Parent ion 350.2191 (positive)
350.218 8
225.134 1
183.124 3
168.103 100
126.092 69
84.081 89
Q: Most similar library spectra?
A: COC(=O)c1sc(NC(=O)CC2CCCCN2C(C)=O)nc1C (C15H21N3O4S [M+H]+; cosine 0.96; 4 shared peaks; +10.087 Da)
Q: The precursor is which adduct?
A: [M+H]+
Q: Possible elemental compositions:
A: C17H27N5O3 (+1.2 ppm), C15H32N3O4P (-3.5 ppm), C12H27F4N5O2 (+5.0 ppm), C14H31N5O3S (-8.4 ppm), C17H32FNO3S (+9.0 ppm); 18 CHNOPSFCl formulas within 10 ppm
Q: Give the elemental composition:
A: C17H27N5O3
Q: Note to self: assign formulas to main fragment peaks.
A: 168.103 C9H14NO2+, 126.092 C7H12NO+, 84.081 C5H10N+
Q: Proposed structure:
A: CCc1n[nH]c(C2CN(C(=O)CC3CCCCN3C(C)=O)CCO2)n1
Q: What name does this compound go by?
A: 2-(1-acetylpiperidin-2-yl)-1-[2-(3-ethyl-1H-1,2,4-triazol-5-yl)morpholin-4-yl]ethan-1-one
Q: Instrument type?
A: Bruker timsTOF Pro 2
Q: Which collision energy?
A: stepped 20/40/60 eV
Q: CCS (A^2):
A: 179.6
